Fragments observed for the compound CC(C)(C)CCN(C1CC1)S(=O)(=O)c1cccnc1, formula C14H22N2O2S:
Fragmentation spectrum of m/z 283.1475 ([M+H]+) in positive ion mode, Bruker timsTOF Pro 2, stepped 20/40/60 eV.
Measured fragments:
strong (>30%): 283.1482 [C14H23N2O2S+] 140.1441 [C9H18N+]
medium (5-30%): 144.0123 [C5H6NO2S+] 79.0426 [C5H5N+] 84.0815 [C5H10N+]
weak (<5%): 120.0818 96.0450 118.0658 219.1860 199.0545 [C8H11N2O2S+] 106.0659
Ion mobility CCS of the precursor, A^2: 171.8
